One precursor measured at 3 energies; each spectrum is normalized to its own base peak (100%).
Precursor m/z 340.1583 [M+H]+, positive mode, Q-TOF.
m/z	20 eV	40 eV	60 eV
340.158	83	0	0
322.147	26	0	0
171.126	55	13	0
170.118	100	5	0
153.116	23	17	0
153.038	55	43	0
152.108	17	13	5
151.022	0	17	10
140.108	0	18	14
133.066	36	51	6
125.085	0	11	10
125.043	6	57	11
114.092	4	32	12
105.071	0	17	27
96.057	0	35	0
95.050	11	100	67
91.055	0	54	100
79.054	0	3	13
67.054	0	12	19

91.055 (C7H7+) becomes the base peak at high energy, while 170.118 (C9H16NO2+) holds that role at low energy.
{"fragments": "322.147 C17H24NO3S+, 171.126 C9H17NO2+, 170.118 C9H16NO2+, 153.116 C9H15NO+, 153.038 C8H9OS+, 152.108 C9H14NO+, 151.022 C8H7OS+, 140.108 C8H14NO+", "formula": "C17H25NO4S", "name": "1-(2,5-dimethylbenzenesulfonyl)-N-(1-hydroxypropan-2-yl)cyclopentane-1-carboxamide", "smiles": "c1cc(C)c(S(=O)(=O)C2(C(=O)NC(C)CO)CCCC2)cc1C"}
